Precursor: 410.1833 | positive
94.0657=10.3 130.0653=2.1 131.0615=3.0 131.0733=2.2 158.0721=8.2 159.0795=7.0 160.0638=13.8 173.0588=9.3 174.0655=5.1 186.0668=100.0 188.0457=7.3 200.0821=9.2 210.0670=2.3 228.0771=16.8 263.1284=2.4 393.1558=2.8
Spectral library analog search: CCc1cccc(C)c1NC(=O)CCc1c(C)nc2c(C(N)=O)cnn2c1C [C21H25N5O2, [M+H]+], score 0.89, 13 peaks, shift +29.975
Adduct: [M+H]+
Which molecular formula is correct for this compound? C21H23N5O4
Parent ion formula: C21H24N5O4+
If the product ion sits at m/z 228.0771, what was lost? C9H14N2O2
Index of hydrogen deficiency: 13
What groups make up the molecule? ester, amide, methoxy, benzene ring, pyrazole, pyrimidine
Structure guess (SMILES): COC(=O)c1ccc(C)c(NC(=O)CCc2c(C)nc3c(C(N)=O)cnn3c2C)c1
Instrument: Bruker timsTOF Pro 2
Which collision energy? 60 eV
Collision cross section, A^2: 191.8
